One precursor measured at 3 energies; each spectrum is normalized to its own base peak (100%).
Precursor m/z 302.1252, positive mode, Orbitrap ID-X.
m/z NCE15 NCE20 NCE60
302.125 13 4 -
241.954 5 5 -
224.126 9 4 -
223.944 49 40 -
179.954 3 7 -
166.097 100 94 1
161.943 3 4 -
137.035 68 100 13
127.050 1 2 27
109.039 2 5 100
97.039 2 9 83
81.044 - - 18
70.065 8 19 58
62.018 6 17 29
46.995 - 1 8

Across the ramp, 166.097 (C8H12N3O+) is the base peak at the low end and 109.039 (C5H5N2O+) at the high end.
ADDUCT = [M+H]+
FRAGMENTS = 166.097 C8H12N3O+, 137.035 C6H5N2O2+, 109.039 C5H5N2O+, 97.039 C4H5N2O+, 81.044 C4H5N2+, 70.065 C4H8N+
FORMULA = C14H15N5O3
SMILES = O=C(Cn1ncccc1=O)N1CCC(Oc2cnccn2)C1
